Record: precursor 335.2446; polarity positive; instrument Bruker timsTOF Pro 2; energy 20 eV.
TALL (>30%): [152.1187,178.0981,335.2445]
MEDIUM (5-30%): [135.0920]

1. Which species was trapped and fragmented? [M+H]+
2. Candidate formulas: C18H30N4O2 (+1.3 ppm), C15H31FN4O3 (-2.1 ppm), C18H38OS2 (+2.7 ppm); 14 CHNOPSFCl formulas within 10 ppm
3. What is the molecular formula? C18H30N4O2
4. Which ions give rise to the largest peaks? 178.0981 C9H12N3O+, 152.1187 C8H14N3+, 135.0920 C8H11N2+
5. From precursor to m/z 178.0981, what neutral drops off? C9H19NO
6. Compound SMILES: CC(C)OC1CC(NC(=O)NCc2cccc(N(C)C)n2)C1(C)C
